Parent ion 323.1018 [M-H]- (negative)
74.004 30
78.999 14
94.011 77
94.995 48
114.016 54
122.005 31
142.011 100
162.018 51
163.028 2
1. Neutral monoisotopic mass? 324.1086
2. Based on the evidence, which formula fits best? C16H15F3N2O2
3. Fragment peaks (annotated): 162.018 C6H3F3NO-, 142.011 C6H2F2NO-, 122.005 C6HFNO-, 114.016 C5H2F2N-
4. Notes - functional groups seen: amide; benzene ring; pyridine; trifluoromethyl
5. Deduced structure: CCc1ccccc1CNC(=O)c1ccc(C(F)(F)F)c(=O)[nH]1
6. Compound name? N-[(2-ethylphenyl)methyl]-6-oxo-5-(trifluoromethyl)-1,6-dihydropyridine-2-carboxamide
7. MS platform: Bruker timsTOF Pro 2
8. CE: 60 eV
9. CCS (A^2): 177.1
